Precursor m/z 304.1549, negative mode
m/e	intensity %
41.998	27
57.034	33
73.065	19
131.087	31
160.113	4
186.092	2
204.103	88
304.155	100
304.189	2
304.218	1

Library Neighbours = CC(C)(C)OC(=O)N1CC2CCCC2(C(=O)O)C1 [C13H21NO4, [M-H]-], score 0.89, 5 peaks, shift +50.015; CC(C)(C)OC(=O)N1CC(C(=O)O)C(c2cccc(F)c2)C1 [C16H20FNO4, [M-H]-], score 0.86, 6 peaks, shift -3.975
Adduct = [M-H]-
Candidate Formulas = C11H24N5O3P (+1.6 ppm), C17H23NO4 (-1.7 ppm), C10H20FN7O3 (+3.3 ppm); 9 CHNOPSFCl formulas within 5 ppm
Formula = C17H23NO4
Fragments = 204.103 C12H14NO2-; 131.087 C10H11-; 73.065 C4H9O-; 57.034 C3H5O-; 41.998 CNO-
Neutral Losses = C5H8O2 (a Boc group, as isobutene + CO2) to 204.103
Smiles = C(=O)(O)C1CN(C(=O)OC(C)(C)C)CC1c1ccc(C)cc1
Instrument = Orbitrap ID-X, MSn scans merged into one pseudo-MS2
Collision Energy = NCE 20/30/40/60 merged
